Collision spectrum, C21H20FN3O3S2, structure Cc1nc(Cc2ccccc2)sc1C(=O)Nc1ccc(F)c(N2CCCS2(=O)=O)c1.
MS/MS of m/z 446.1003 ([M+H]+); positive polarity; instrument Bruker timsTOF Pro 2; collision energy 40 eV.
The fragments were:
91.0544 <3> [C7H7+]
112.0216 <7> [C5H6NS+]
165.0466 <3> [C8H6FN2O+]
188.0531 <7> [C11H10NS+]
190.0689 <25> [C11H12NS+]
216.0481 <43> [C12H10NOS+]
218.0462 <3>
235.0340 <3> [C11H8FN2OS+]
276.0609 <4> [C13H11FN3OS+]
354.1079 <100> [C19H17FN3OS+]
356.1059 <9>
428.0897 <4> [C21H19FN3O2S2+]
446.1013 <41> [C21H21FN3O3S2+]
CCS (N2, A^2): 192.1
